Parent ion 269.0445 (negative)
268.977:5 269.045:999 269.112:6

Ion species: [M-H]-. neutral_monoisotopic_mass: 270.0528. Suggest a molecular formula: C15H10O5. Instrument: Orbitrap ID-X. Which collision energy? 20% (normalized).
